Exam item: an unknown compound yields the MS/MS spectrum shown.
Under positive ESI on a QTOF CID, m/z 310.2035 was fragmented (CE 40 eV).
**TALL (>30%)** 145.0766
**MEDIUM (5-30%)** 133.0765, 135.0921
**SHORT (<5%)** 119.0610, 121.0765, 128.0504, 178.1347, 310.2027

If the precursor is [M+H]+, then M = 310.2035 - 1.0073 = 309.1962 Da.
How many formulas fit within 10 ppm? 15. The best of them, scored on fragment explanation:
C15H24FN5O -0.9 ppm, 99%
C18H23N5 +2.8 ppm, 99%
C15H27N5S -8.1 ppm, 99%
Candidate C18H23N5 preferred (+2.8 ppm, RDBE 10); candidates such as C15H27N5S achieve the same coverage only with more heteroatom kinds.
Going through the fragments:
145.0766 C9H9N2+, loss of C9H15N3
135.0921 C8H11N2+, loss of C10H13N3
133.0765 C8H9N2+, loss of C10H15N3
Answer: ({5H,6H,7H,8H-imidazo[1,2-a]pyridin-6-yl}methyl)(methyl)[(1-methyl-1H-1,3-benzodiazol-2-yl)methyl]amine; C18H23N5; CN(Cc1nc2ccccc2n1C)CC1CCc2nccn2C1
